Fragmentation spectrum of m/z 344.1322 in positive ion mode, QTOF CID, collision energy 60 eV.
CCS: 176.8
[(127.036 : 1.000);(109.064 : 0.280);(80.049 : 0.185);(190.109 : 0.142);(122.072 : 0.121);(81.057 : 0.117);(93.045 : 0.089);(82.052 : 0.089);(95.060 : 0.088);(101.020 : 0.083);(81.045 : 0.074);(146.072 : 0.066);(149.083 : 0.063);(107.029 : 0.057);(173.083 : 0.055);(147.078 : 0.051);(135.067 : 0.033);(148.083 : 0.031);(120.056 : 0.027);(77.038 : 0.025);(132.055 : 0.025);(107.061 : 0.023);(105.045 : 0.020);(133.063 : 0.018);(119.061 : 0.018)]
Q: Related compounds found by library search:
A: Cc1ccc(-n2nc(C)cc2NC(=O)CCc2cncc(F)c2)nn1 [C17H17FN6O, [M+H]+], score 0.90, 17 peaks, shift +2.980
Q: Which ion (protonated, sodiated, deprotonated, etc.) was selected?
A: [M+H]+
Q: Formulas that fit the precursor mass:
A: C17H15F2N5O (+1.3 ppm), C17H23F2NS2 (+2.7 ppm), C13H26ClNO5S (+8.5 ppm), C14H25ClF2NO2P (-8.8 ppm); 63 CHNOPSFCl formulas within 10 ppm
Q: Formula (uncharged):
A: C17H15F2N5O
Q: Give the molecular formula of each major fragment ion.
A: 190.109 C9H12N5+; 127.036 C7H5F2+; 122.072 C6H8N3+; 107.029 C7H4F+; 95.060 C5H7N2+; 93.045 C5H5N2+; 82.052 C4H6N2+; 81.045 C4H5N2+
Q: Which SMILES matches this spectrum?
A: Cc1ccc(-n2nc(C)cc2NC(=O)Cc2cc(F)ccc2F)nn1
Q: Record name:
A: 2-(2,5-difluorophenyl)-N-[3-methyl-1-(6-methylpyridazin-3-yl)-1H-pyrazol-5-yl]acetamide
